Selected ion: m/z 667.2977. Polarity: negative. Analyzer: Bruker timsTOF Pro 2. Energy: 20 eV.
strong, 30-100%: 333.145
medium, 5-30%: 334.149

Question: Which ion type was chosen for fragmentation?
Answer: [2M-H]-
Question: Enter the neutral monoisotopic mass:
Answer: 334.1529
Question: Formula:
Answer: C17H22N2O5
Question: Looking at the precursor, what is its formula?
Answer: C34H43N4O10-
Question: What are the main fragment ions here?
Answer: 333.145 C17H21N2O5-
Question: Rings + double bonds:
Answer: 8
Question: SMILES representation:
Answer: CCOC1CC(NC(=O)c2ccc(C(=O)O)cn2)C12CCOCC2
